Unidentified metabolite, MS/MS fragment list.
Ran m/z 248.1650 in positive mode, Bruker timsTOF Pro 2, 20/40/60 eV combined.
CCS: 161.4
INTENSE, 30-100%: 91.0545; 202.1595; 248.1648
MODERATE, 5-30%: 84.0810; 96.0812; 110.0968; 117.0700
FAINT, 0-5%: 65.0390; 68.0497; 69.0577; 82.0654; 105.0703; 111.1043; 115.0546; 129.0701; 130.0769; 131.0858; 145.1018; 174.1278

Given [M+H]+, one obtains M = 248.1650 - 1.0073 = 247.1577 Da.
5 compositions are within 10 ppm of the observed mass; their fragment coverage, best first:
C15H21NO2 +2.0 ppm, 99%
C8H18FN7O +8.2 ppm, 28%
C8H21N7S -0.8 ppm, 16%
Annotation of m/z 202.1595 as C14H20N+ requires C15H21NO2; C8H18FN7O cannot supply it.
C15H21NO2 accounts for the largest share of fragment intensity and is selected (+2.0 ppm, RDBE 6).
Formulas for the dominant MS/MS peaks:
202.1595 C14H20N+, loss of formic acid (or H2O + CO) (CH2O2)
117.0700 C9H9+, loss of C6H13NO2
115.0546 C9H7+, loss of C6H15NO2
110.0968 C7H12N+, loss of C8H10O2
96.0812 C6H10N+, loss of C9H12O2
91.0545 C7H7+, loss of C8H15NO2; benzyl/tropylium
84.0810 C5H10N+, loss of C10H12O2; tetrahydropyridinium (piperidine type)
Likely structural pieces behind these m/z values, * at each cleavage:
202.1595 *C(C)N1CCC(Cc2ccccc2)CC1
110.0968 *C1CCN(C(*)C)CC1
96.0812 *CC1CCN(*)CC1
91.0545 *Cc1ccccc1
The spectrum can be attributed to 2-(4-benzylpiperidin-1-yl)propanoic acid, C15H21NO2, c1ccc(CC2CCN(C(C)C(=O)O)CC2)cc1.
